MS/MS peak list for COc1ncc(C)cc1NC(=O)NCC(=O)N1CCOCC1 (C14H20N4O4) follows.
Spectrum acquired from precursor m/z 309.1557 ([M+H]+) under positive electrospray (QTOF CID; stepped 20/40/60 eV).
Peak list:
INTENSE [> 30 %] | 145.098; 150.043; 165.067
MODERATE [5–30 %] | 88.076; 94.052; 105.045; 106.052; 124.064; 139.087; 171.077; 222.087
